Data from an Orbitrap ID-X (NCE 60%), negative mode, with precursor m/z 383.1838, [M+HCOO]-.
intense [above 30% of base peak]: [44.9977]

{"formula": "C18H22N6O", "precursor_ion": "C19H23N6O3-", "smiles": "OC1CC(Cn2cccn2)CC1NCc1ccc(-n2ccnn2)cc1", "name": "rac-(1R,2R)-4-[(1H-pyrazol-1-yl)methyl]-2-({[4-(1H-1,2,3-triazol-1-yl)phenyl]methyl}amino)cyclopentan-1-ol"}
